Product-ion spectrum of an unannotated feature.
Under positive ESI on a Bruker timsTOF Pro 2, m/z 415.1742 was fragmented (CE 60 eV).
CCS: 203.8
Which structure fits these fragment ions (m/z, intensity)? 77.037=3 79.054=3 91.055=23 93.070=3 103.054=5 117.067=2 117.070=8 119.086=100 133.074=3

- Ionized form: [M+Na]+
- Neutral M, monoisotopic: 392.1848
- Parent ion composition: C22H24N4NaO3+
- Are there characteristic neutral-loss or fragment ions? 91.055 = benzyl/tropylium
- So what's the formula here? C22H24N4O3
- Anyone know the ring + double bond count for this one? 13
- Compound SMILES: COC(=O)Cc1ccccc1NC(=O)c1nc(C)n(-c2ccccc2C(C)C)n1
